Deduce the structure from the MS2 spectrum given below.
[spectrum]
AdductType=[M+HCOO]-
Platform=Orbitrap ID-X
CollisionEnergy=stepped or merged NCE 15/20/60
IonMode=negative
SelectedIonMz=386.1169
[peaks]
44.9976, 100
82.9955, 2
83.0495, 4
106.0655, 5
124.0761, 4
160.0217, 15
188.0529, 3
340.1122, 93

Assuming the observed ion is [M+HCOO]-, M is 386.1169 - 44.9982 = 341.1187 Da.
Of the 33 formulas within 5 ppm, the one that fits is C18H19N3O2S (-3.2 ppm, RDBE 11).
The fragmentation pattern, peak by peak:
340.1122 C18H18N3O2S-, loss of formic acid from the adduct (CH2O2)
160.0217 C9H6NS-, loss of C10H14N2O4
124.0761 C7H10NO-, loss of C12H10N2O3S
106.0655 C7H8N-, loss of C12H12N2O4S
Fragment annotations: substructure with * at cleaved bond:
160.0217 *c1cccnc1-c1cccs1
124.0761 *CCc1c(C)noc1C
ID: Cc1noc(C)c1CCC(=O)NCc1cccnc1-c1cccs1  FORMULA: C18H19N3O2S
Positional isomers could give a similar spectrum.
